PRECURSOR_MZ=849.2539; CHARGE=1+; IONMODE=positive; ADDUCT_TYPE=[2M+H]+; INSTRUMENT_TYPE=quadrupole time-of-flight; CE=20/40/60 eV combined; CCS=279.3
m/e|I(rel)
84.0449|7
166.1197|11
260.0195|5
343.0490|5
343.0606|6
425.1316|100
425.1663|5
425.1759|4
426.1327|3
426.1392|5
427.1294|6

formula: C20H25ClN2O4S
fragments: 84.0449 C4H6NO+
smiles: O=C1CC(NC(=O)C2(S(=O)(=O)c3ccc(Cl)cc3)CC2)CN1C1CCCCC1
